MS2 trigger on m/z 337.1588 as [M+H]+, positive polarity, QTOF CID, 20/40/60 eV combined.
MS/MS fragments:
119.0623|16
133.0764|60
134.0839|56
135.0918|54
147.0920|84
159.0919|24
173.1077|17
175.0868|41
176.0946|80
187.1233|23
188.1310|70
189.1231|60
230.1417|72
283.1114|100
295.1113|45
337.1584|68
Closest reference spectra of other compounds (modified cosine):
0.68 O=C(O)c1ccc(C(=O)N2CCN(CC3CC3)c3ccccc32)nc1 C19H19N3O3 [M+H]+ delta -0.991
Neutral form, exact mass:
336.1508
Chemical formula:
C17H24N2O3S
Label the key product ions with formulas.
283.1114 C13H19N2O3S+; 230.1417 C14H18N2O+; 188.1310 C12H16N2+; 176.0946 C10H12N2O+; 147.0920 C9H11N2+
Present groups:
amide, sulfone, aniline nitrogen, benzene ring
Canonical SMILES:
CCCS(=O)(=O)CC(=O)N1CCN(CC2CC2)c2ccccc21
